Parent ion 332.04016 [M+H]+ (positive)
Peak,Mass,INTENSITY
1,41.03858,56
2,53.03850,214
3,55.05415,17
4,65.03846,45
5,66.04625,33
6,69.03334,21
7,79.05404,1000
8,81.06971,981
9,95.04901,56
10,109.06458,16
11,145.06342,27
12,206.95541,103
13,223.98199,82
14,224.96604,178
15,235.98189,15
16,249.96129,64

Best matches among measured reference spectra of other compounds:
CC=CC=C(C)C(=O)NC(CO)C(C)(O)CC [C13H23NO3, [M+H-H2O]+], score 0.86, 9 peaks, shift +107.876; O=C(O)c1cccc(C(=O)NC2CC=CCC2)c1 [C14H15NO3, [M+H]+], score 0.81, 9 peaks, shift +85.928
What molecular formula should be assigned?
C15H14BrN3O
Propose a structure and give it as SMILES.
C=C1CC(C)(C(=O)Nc2ccc3cc(Br)cnc3n2)C1
MS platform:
Orbitrap ID-X
Which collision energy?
NCE 60
